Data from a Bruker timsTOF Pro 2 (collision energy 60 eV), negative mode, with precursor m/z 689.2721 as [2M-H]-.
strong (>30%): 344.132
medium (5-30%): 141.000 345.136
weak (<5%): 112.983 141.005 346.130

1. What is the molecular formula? C19H23NO3S
2. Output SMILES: O=S(=O)(c1ccccc1)N1CCC(CCc2ccc(O)cc2)CC1
